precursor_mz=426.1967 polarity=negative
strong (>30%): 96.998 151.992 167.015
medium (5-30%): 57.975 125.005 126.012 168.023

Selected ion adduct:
[M-H]-
Computed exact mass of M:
427.2042
Composition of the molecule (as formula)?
C22H29N5O2S
What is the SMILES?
CC(=O)Nc1ccc(SCCCC(=O)N2CCN(CCc3ccccc3)CC2)nn1
Instrument:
Orbitrap ID-X
Which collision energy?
60% (normalized)
